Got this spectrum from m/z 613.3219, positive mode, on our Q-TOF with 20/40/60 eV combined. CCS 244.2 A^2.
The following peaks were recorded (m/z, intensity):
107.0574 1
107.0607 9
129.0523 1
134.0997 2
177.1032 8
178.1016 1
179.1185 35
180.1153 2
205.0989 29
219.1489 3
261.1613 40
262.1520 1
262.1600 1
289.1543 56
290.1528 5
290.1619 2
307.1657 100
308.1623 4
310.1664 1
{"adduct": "[2M+H]+", "neutral_mass": "306.1580", "formula": "C16H22N2O4", "fragments": "307.1657 C16H23N2O4+, 289.1543 C16H21N2O3+, 261.1613 C15H21N2O2+, 205.0989 C11H13N2O2+, 179.1185 C10H15N2O+, 177.1032 C10H13N2O+, 107.0607 C6H7N2+", "groups": "carboxylic acid; amide; benzene ring", "smiles": "c1cc(NC(=O)CC(C)(C)C(=O)O)ccc1NC(=O)C(C)C", "name": "2,2-dimethyl-3-{[4-(2-methylpropanamido)phenyl]carbamoyl}propanoic acid"}
